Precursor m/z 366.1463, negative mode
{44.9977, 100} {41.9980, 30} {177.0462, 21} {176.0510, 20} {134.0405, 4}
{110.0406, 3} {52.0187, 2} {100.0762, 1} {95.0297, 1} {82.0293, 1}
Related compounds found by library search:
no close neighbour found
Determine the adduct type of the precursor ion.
[M+HCOO]-
Formula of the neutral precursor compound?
C16H20FN3O3
Peak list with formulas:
134.0405 C8H5FN-, 110.0406 C6H5FN-, 41.9980 CNO-
Elucidated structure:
O=C(NC1CC(=O)N(c2cccc(F)c2)C1)N1CCC(O)CC1
MS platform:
Orbitrap ID-X
CE:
NCE 60%
